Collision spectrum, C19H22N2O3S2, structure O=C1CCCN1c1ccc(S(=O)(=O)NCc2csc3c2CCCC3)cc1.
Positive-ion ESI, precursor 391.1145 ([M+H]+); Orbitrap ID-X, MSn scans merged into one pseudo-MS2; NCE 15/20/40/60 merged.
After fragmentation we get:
s (30-100%): [106.0650 [C7H8N+] 160.0756 [C10H10NO+] 161.0835 [C10H11NO+] 176.0706 224.0375 [C10H10NO3S+] 253.0638 [C11H13N2O3S+]]
m (5-30%): [65.0385 69.0334 [C4H5O+] 77.0385 [C6H5+] 91.0541 104.0494 [C7H6N+] 105.0572 [C7H7N+] 105.0698 115.0541 [C9H7+] 117.0572 [C8H7N+] 132.0443 [C8H6NO+] 132.0807 [C9H10N+] 151.0574 [C9H11S+] 188.0818]
w (0-5%): [130.0651 [C9H8N+]]
